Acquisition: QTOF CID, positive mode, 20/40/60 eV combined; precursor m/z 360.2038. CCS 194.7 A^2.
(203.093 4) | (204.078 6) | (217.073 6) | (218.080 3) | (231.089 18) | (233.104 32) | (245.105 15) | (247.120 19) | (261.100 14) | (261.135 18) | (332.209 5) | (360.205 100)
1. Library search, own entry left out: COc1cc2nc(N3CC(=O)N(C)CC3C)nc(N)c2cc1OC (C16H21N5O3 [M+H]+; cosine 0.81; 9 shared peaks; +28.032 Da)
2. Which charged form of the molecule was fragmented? [M+H]+
3. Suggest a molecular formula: C18H25N5O3
4. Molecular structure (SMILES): COc1cc2nc(N3CCN(CC(C)C)C(=O)C3)nc(N)c2cc1OC
5. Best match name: 4-(4-amino-6,7-dimethoxyquinazolin-2-yl)-1-(2-methylpropyl)piperazin-2-one
